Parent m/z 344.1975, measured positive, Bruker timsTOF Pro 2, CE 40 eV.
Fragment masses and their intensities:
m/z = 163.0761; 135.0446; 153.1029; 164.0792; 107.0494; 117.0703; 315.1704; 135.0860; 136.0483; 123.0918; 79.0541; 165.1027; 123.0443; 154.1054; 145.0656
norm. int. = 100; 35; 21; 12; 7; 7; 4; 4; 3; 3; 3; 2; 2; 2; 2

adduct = [M+H]+
formula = C19H25N3O3
smiles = Cn1ccnc1C1OCCC1CNCc1cccc2c1OCCCO2
